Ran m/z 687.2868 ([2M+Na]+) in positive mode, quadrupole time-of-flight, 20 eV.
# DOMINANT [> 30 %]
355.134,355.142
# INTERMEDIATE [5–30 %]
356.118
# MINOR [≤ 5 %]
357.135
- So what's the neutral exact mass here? 332.1485
- Which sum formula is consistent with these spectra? C16H20N4O4
